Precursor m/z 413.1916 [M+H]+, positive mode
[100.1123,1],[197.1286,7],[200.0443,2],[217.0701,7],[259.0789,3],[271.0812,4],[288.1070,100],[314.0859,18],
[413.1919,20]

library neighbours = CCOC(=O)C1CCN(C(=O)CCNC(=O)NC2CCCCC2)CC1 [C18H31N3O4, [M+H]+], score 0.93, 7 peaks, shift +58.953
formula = C18H23F3N6O2
smiles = O=C(CCNC(=O)NC1CCCCC1)NCc1nnc2ccc(C(F)(F)F)cn12
instrument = Bruker timsTOF Pro 2
collision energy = 20 eV
ccs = 196.8
